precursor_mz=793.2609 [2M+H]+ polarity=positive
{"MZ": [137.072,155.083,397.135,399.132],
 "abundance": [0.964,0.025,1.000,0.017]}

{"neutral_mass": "396.1268", "formula": "C17H21FN4O4S", "groups": "amide; sulfonamide; benzene ring; morpholine; pyrazole; aryl fluoride", "smiles": "CCCc1cc(C(=O)Nc2ccc(F)c(S(=O)(=O)N3CCOCC3)c2)[nH]n1", "instrument": "Bruker timsTOF Pro 2", "collision_energy": "40 eV", "ccs": "281.1"}
